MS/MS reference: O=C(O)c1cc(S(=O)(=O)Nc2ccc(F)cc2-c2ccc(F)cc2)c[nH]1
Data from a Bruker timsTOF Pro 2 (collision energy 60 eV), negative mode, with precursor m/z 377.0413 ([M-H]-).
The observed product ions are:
'81.0222' '3' "C4H3NO-"
'182.0416' '6' "C12H5FN-"
'202.0479' '100' "C12H6F2N-"
'229.0593' '5'
